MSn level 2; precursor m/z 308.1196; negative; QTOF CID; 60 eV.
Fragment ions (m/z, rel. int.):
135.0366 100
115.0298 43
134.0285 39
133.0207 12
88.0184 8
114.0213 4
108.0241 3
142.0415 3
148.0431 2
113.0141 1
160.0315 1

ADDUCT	[M-H]-
FORMULA	C18H16FN3O
GROUPS	amide; benzene ring; pyrrolidine; imidazole; aryl fluoride
SMILES	O=C(c1c(F)ccc2[nH]cnc12)N1CCC(c2ccccc2)C1
